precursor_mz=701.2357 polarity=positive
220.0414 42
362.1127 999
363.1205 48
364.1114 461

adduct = [2M+Na]+
neutral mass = 339.1237
formula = C17H22ClNO4
precursor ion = C34H44Cl2N2NaO8+
rdbe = 7
instrument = Bruker timsTOF Pro 2
collision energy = 60 eV
ccs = 251.5
